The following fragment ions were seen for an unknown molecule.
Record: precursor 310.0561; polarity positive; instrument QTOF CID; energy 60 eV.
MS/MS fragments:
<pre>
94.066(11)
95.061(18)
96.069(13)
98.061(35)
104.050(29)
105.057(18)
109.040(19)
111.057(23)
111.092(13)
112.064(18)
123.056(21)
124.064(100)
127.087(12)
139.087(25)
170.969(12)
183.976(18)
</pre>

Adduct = [M+H]+
Neutral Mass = 309.0477
Precursor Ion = C13H17BrN3O+
Fragments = 139.087 C7H11N2O+, 124.064 C6H8N2O+, 123.056 C6H7N2O+, 112.064 C5H8N2O+, 111.057 C5H7N2O+, 109.040 C5H5N2O+, 105.057 C7H7N+, 104.050 C7H6N+
Formula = C13H16BrN3O
Rdbe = 7
Groups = methoxy; aniline nitrogen; benzene ring; pyrazole; aryl bromide
Smiles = c1cc(NCc2c(C)nn(C)c2OC)ccc1Br
